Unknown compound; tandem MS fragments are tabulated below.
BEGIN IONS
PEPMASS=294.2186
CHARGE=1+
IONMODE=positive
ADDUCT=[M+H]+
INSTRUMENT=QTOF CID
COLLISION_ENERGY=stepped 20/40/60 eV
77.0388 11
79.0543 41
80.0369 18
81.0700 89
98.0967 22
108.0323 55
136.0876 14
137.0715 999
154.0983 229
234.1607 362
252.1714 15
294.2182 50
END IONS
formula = C16H27N3O2
smiles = CCCc1cc(C(=O)NC2CCC(OC(C)C)CC2)[nH]n1
name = N-[4-(propan-2-yloxy)cyclohexyl]-3-propyl-1H-pyrazole-5-carboxamide
